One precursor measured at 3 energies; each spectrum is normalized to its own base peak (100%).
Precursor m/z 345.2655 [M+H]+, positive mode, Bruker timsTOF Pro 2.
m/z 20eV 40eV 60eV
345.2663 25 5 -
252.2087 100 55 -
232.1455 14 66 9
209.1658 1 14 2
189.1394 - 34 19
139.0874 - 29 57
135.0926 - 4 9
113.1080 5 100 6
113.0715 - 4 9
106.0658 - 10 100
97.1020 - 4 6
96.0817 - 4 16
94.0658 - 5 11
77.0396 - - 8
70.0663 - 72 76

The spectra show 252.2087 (C14H26N3O+) as the strongest signal at low energy, with 106.0658 (C7H8N+) taking its place at high energy.
Give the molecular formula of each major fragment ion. 252.2087 C14H26N3O+, 232.1455 C13H18N3O+, 209.1658 C12H21N2O+, 189.1394 C12H17N2+, 139.0874 C7H11N2O+, 113.1080 C6H13N2+, 106.0658 C7H8N+, 96.0817 C6H10N+
Provide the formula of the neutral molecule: C20H32N4O
What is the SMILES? O=C(NC1CCCCCC1)NC1CCN(CCc2ccncc2)CC1
